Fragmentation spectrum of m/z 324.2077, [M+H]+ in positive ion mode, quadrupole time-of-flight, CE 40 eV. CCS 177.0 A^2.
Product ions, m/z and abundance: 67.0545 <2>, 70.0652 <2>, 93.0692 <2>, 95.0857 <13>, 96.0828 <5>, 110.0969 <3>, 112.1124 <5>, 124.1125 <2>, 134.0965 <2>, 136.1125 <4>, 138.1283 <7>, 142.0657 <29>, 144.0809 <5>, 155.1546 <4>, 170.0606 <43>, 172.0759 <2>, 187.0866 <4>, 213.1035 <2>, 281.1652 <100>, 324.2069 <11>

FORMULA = C20H25N3O
NAME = 1-{8-methyl-1,8-diazaspiro[4.5]decan-1-yl}-2-(quinolin-5-yl)ethan-1-one
SMILES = CN1CCC2(CCCN2C(=O)Cc2cccc3ncccc23)CC1
